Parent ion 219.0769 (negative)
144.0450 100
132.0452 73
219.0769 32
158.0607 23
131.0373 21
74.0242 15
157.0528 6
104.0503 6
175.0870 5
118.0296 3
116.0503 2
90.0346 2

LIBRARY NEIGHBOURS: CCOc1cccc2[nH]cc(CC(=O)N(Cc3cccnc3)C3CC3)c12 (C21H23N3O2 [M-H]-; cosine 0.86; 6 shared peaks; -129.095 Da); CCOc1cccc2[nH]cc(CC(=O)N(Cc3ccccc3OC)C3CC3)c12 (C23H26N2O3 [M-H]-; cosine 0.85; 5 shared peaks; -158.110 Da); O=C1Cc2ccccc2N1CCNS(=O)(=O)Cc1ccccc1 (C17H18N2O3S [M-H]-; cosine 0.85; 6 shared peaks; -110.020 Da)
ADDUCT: [M-H]-
CANDIDATE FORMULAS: C6H13ClN6O (+1.1 ppm), C9H14F2N2S (-1.8 ppm), C11H12N2O3 (-2.8 ppm); 4 CHNOPSFCl formulas within 5 ppm
FORMULA: C11H12N2O3
FRAGMENTS: 158.0607 C10H8NO-, 144.0450 C9H6NO-, 132.0452 C8H6NO-, 131.0373 C8H5NO-, 74.0242 C2H4NO2-
NEUTRAL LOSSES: C2H5NO2 (glycine) to 144.0450
RDBE: 7
NP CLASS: Amino acids and Peptides / Small peptides
NAME: 5-hydroxy-L-tryptophan
SMILES: NC(Cc1c[nH]c2ccc(O)cc12)C(=O)O
INSTRUMENT: Orbitrap ID-X, MSn scans merged into one pseudo-MS2
COLLISION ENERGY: stepped or merged NCE 20/30/40/60
